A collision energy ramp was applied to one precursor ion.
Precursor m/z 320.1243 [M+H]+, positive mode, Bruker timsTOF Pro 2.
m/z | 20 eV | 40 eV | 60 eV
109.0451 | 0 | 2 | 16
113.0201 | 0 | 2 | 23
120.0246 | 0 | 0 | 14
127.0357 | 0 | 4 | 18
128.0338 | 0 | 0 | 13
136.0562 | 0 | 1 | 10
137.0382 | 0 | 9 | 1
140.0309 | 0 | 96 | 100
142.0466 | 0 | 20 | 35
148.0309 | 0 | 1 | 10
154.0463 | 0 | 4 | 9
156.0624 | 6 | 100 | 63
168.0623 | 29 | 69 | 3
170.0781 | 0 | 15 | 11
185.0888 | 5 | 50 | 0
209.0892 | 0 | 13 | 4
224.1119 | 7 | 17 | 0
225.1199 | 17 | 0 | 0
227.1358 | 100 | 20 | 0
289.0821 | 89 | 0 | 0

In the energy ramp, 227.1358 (C12H17F2N2+) starts as the base peak and 140.0309 (C7H4F2N+) ends as it.
Product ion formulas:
289.0821 C12H15F2N2O2S+, 227.1358 C12H17F2N2+, 225.1199 C12H15F2N2+, 209.0892 C11H11F2N2+, 185.0888 C9H11F2N2+, 170.0781 C9H10F2N+, 168.0623 C9H8F2N+, 156.0624 C8H8F2N+
Proposed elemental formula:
C13H19F2N3O2S
Give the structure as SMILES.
CNS(=O)(=O)N1CCN(c2ccc(F)cc2F)CCC1C
